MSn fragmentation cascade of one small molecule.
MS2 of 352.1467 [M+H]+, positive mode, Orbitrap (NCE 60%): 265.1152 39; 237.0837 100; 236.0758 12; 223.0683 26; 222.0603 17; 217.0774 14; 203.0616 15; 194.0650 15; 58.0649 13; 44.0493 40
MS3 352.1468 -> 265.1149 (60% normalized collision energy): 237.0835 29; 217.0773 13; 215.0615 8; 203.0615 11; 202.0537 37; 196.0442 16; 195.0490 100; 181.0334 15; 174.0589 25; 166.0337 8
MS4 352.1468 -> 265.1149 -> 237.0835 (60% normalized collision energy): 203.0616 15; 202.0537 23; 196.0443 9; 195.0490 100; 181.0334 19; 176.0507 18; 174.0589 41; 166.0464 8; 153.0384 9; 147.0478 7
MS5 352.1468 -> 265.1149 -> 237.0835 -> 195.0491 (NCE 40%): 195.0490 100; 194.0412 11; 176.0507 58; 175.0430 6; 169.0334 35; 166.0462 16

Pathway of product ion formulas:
C17H20F2N3O3+ -(C3H5NO2)-> C14H15F2N2O+ -(C2H4)-> C12H11F2N2O+ -(C2H4N)-> C10H7F2NO+
Formula: C17H19F2N3O3
Class: Quinoline carboxylic acids
Smiles: c1(F)cc2c(=O)c(C(=O)O)cn(CC)c2c(F)c1N1CCNC(C)C1
Name: lomefloxacin
